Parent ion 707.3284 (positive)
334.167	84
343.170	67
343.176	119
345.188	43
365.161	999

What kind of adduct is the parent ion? [2M+Na]+
What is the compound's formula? C18H22N4O3
Instrument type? Bruker timsTOF Pro 2
Collision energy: 20/40/60 eV combined
Collision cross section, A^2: 241.6
